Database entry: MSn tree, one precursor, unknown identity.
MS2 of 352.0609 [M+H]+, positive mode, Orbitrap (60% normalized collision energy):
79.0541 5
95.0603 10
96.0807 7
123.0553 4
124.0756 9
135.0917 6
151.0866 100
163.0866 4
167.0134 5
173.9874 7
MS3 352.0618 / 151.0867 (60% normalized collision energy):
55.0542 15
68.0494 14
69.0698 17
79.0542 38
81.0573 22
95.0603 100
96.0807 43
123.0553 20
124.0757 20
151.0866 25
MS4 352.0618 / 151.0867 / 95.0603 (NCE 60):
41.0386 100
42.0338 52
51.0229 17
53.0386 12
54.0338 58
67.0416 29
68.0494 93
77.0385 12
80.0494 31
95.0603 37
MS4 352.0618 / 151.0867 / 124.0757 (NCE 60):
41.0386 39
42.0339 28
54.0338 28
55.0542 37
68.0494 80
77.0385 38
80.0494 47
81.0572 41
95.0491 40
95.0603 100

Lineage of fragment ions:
C16H16Cl2N3O2+, minus C8H5Cl2NO gives C8H11N2O+, minus C3H4O gives C5H7N2+
C16H16Cl2N3O2+, minus C8H5Cl2NO gives C8H11N2O+, minus CHN gives C7H10NO+
{"formula": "C16H15Cl2N3O2", "smiles": "O=C(Cn1cnc2c(c1=O)CCCC2)Nc1ccc(Cl)c(Cl)c1"}
